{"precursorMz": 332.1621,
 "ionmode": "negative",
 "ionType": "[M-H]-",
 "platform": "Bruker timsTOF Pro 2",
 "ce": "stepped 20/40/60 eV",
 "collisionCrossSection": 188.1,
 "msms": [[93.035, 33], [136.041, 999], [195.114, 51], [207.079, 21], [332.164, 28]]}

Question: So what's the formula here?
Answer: C17H23N3O4
Question: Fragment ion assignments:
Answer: 195.114 C10H15N2O2-, 136.041 C7H6NO2-, 93.035 C6H5O-
Question: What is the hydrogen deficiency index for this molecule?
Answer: 8
Question: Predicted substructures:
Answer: amide, benzene ring
Question: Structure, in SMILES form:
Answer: NC(=O)c1cccc(OCCC(=O)NC2CCCCC2C(N)=O)c1
